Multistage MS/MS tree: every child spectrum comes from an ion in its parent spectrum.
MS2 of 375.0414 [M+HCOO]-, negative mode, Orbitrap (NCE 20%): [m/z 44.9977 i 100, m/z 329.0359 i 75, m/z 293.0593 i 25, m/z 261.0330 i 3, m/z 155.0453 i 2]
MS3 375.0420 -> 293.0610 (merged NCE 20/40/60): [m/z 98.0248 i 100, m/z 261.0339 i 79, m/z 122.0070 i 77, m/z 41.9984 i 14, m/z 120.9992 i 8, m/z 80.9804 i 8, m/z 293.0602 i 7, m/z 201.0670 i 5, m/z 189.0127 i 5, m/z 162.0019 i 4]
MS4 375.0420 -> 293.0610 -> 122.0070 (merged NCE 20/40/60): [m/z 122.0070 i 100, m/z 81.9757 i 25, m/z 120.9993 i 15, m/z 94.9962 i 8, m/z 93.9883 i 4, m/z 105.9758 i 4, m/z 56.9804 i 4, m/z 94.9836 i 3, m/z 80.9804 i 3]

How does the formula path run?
C14H16ClN2O6S- -(CH3ClO2)-> C13H13N2O4S- -(C7H9NO4)-> C6H4NS-
formula	C13H15ClN2O4S
smiles	COC(CNC(=O)CN1C(=O)CCC1=O)c1ccc(Cl)s1
